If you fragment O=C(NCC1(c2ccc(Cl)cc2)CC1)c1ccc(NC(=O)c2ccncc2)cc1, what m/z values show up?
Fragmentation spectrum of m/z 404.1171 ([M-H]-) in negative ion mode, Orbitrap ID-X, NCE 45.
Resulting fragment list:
325.074 100 C18H14ClN2O2-
404.116 63 C23H19ClN3O2-
92.050 56 C6H6N-
196.063 52
41.998 43 CNO-
252.077 42 C14H10N3O2-
240.077 37 C13H10N3O2-
161.035 32 C8H5N2O2-
197.071 31 C12H9N2O-
206.037 27
118.029 25 C7H4NO-
151.031 15 C9H8Cl-
210.079 12
122.024 11
178.042 10 C10H9ClN-
282.068 7
191.014 4
78.034 3 C5H4N-
224.058 3
75.023 2 C6H3-
